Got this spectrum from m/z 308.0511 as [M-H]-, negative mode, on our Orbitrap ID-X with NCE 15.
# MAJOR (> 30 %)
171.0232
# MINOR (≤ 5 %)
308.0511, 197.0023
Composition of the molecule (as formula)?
C13H12FN3O3S
Identify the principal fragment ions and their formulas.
171.0232 C6H7N2O2S-
Which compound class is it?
Benzene and substituted derivatives / Benzenesulfonamides
functional_groups:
sulfonamide; urea; benzene ring; aryl fluoride
Top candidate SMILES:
NS(=O)(=O)c1ccc(NC(=O)Nc2ccc(F)cc2)cc1
